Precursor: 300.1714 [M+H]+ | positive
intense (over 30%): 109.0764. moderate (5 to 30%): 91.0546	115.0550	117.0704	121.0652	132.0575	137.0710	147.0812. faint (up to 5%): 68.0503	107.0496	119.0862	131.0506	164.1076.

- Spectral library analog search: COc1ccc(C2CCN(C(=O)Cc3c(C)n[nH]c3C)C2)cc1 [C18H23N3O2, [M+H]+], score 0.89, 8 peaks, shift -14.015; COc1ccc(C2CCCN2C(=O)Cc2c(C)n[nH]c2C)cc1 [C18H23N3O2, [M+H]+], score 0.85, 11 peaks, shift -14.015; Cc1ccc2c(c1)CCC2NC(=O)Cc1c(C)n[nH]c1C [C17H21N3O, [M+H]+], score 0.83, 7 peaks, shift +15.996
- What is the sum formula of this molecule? C17H21N3O2
- What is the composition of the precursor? C17H22N3O2+
- Can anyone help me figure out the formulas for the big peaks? 147.0812 C10H11O+; 109.0764 C6H9N2+; 91.0546 C7H7+
- Determine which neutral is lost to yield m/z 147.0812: C7H11N3O
- How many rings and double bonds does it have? 9
- In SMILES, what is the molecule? COc1cccc(C2CC2NC(=O)Cc2c(C)n[nH]c2C)c1
- Instrument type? Bruker timsTOF Pro 2
- Which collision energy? 40 eV
- Collision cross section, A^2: 178.8
